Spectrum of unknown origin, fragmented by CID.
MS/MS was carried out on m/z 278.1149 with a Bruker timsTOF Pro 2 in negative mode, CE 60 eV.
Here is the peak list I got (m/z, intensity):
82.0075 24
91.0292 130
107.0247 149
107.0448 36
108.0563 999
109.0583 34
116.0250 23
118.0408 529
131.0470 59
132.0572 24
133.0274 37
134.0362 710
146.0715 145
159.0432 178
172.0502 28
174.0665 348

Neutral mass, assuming [M-H]-: 278.1149 + 1.0073 = 279.1222 Da.
Mass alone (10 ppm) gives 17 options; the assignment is C13H17N3O4, error +1.0 ppm, RDBE 7.
Sub-formulas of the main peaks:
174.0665 C9H8N3O-, loss of C4H8O3
146.0715 C8H8N3-, loss of C5H8O4
134.0362 C6H4N3O-, loss of C7H12O3
118.0408 C6H4N3-, loss of C7H12O4
108.0563 C5H6N3-, loss of C8H10O4
Give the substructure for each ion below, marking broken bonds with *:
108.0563 *Nc1cccnc1N*
With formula C13H17N3O4, the structure that explains the spectrum is CC(=O)Nc1ncccc1NC(=O)C1OCCOC1C.
